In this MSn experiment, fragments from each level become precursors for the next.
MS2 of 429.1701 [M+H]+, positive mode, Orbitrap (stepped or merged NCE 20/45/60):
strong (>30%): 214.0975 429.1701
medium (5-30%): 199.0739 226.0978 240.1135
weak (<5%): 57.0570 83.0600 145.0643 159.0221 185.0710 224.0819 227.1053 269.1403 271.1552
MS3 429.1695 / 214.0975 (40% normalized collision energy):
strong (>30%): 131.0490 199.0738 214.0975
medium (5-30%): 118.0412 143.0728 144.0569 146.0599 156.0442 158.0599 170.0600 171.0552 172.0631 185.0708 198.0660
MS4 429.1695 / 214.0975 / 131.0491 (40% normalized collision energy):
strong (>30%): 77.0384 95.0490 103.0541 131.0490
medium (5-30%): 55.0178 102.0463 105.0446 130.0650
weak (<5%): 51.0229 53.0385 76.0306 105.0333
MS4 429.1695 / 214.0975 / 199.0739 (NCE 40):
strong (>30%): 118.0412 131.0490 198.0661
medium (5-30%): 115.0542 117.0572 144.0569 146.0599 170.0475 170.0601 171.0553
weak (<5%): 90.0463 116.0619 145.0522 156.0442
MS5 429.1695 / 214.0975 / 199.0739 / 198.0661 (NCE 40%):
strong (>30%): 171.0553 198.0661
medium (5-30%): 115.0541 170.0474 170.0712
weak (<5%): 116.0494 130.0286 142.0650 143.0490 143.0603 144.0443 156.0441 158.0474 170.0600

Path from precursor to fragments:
C20H25N6O3S+, minus C8H13N3O2S gives C12H12N3O+, minus CH3 gives C11H9N3O+, minus H gives C11H8N3O+
Based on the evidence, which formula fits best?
C20H24N6O3S
Identify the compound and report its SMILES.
COc1ccccc1-c1ccc(N2CC(N(C)S(=O)(=O)c3c(C)n[nH]c3C)C2)nn1
